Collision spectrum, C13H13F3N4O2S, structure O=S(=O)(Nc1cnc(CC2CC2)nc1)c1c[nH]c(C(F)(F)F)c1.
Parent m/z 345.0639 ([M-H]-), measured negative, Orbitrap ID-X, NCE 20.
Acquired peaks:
S [above 30% of base peak] | 134.0218 [C5H3F3N-] 345.0639 [C13H12F3N4O2S-]
M [5-30%] | 205.9847
W [below 5%] | 196.9759 261.0954 281.1015
